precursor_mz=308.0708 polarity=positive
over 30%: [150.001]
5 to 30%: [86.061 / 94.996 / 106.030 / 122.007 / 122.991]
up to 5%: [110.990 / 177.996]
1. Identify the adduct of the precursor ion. [M+H]+
2. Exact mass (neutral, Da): 307.0627
3. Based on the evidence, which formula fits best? C13H13N3O4S
4. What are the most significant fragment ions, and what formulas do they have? 177.996 C8H4NO2S+; 150.001 C7H4NOS+; 122.007 C6H4NS+; 86.061 C4H8NO+
5. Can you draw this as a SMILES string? O=C(c1cnc(-c2ccco2)s1)N1CCOC(C(N)=O)C1
6. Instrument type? Bruker timsTOF Pro 2
7. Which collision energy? 60 eV
8. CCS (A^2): 165.9
